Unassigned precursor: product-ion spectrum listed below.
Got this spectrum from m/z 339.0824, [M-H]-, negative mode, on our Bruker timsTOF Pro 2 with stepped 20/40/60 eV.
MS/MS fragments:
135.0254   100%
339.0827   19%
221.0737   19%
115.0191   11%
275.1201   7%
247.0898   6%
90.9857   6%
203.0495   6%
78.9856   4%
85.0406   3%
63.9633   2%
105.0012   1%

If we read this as [M-H]-, the neutral should be 339.0824 + 1.0073 = 340.0897 Da.
My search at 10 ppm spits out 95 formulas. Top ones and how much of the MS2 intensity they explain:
C7H19ClF2N6O3S +0.2 ppm, 97%
C16H21O4PS -0.4 ppm, 95%
C15H17FN2O4S +1.1 ppm, 100%
C14H15F2N4O2P -1.2 ppm, 95%
C10H18ClFN6O2S +3.6 ppm, 93%
Preferred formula C15H17FN2O4S -- +1.1 ppm, RDBE 8, strongest fragment support.
Interpreting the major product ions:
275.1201 C15H16FN2O2-, loss of sulfur dioxide (O2S)
247.0898 C13H12FN2O2-, loss of C2H4O2S
221.0737 C11H10FN2O2-, loss of C4H6O2S
135.0254 C8H4FO-, loss of C7H12N2O3S
115.0191 C8H3O-, loss of C7H13FN2O3S
Candidate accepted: O=C(NCCN1CCS(=O)(=O)CC1)c1cc2cc(F)ccc2o1, C15H17FN2O4S.
